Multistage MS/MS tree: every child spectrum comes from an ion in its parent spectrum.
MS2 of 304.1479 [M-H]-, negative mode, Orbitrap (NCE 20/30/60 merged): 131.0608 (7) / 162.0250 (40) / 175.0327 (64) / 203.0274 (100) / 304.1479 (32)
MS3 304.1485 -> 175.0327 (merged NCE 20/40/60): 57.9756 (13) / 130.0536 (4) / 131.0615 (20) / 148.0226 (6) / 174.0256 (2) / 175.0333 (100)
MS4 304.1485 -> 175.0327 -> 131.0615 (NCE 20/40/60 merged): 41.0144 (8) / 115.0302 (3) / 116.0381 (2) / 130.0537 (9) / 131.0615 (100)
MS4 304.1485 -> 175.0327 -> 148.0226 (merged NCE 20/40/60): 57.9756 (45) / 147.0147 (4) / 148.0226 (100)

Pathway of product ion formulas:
C16H22N3OS- -(C7H15NO)-> C9H7N2S- -(CS)-> C8H7N2-
C16H22N3OS- -(C7H15NO)-> C9H7N2S- -(CHN)-> C8H6NS-
{"formula": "C16H23N3OS", "smiles": "C(C)(C)N(C(=O)CSc1nc2ccc(C)cc2[nH]1)C(C)C"}
